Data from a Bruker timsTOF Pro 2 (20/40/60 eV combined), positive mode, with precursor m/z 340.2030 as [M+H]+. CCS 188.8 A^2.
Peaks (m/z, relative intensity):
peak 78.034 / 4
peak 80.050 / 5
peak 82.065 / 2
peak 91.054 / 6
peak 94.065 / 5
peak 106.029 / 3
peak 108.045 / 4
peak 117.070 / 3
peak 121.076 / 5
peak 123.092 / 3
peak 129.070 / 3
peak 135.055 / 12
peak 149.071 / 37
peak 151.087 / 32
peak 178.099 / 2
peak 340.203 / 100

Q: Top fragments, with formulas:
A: 151.087 C8H11N2O+, 149.071 C8H9N2O+, 135.055 C7H7N2O+, 121.076 C7H9N2+, 108.045 C6H6NO+, 94.065 C6H8N+, 91.054 C7H7+, 80.050 C5H6N+
Q: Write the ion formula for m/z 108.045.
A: C6H6NO+
Q: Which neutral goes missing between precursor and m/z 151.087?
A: C12H15NO
Q: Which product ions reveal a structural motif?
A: 91.054 = benzyl/tropylium
Q: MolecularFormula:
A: C20H25N3O2
Q: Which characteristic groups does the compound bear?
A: amide; alcohol; benzene ring; pyridine; piperidine
Q: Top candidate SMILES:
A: CN(C)c1ccc(C(=O)N2CCC(c3ccccc3)C(CO)C2)cn1
